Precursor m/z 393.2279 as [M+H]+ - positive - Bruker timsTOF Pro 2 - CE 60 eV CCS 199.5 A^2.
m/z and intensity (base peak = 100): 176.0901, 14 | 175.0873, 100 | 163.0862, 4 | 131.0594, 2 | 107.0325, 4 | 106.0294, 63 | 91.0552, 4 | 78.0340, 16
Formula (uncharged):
C23H28N4O2
Propose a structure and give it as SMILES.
C1CCN(C(=O)c2ccncc2)CCN1CC(=O)N(Cc1ccccc1)C1CC1
Proper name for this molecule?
N-benzyl-N-cyclopropyl-2-[4-(pyridine-4-carbonyl)-1,4-diazepan-1-yl]acetamide
